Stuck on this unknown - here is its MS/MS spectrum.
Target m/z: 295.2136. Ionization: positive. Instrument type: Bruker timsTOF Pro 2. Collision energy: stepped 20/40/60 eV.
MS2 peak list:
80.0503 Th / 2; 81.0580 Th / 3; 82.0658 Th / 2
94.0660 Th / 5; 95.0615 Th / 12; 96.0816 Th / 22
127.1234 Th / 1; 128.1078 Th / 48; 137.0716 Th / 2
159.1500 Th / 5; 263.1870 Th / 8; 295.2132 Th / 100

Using [M+H]+, the arithmetic 295.2136 - 1.0073 gives 294.2063 Da for M.
10 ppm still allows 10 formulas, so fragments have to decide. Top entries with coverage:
C12H27FN4O3 -1.3 ppm, 77%
C15H26N4O2 +2.5 ppm, 100%
C13H31N2O3P -3.1 ppm, 70%
C8H23FN10O +7.8 ppm, 99%
C12H30N4O2S -8.9 ppm, 49%
Coverage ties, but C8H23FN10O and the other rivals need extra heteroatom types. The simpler C15H26N4O2 is right (+2.5 ppm; RDBE 5).
Explained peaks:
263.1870 C14H23N4O+, loss of methanol (CH4O)
128.1078 C7H14NO+, loss of C8H13N3O
96.0816 C6H10N+, loss of C9H17N3O2
95.0615 C5H7N2+, loss of C10H20N2O2
94.0660 C6H8N+, loss of C9H19N3O2
Fragmentation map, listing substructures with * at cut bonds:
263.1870 *C1CC(CN(C)C(=O)CCc2cnn(C)c2)N(C)C1
128.1078 *CC1CC(OC)CN1C
96.0816 *CC1CC(*)CN1C
95.0615 *Cc1cnn(C)c1
Everything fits COC1CC(CN(C)C(=O)CCc2cnn(C)c2)N(C)C1, a C15H26N4O2 molecule.
